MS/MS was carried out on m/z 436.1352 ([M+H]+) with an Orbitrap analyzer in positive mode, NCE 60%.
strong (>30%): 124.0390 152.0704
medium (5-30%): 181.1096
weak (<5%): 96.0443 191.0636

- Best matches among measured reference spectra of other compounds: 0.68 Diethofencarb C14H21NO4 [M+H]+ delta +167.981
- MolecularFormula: C20H25N3O4S2
- Precursor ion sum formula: C20H26N3O4S2+
- Fragmentation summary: 181.1096 C10H15NO2+; 152.0704 C8H10NO2+
- Elucidated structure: CCOc1ccc(OCC)c(NS(=O)(=O)c2c(C)sc(C)c2-c2cc(C)[nH]n2)c1
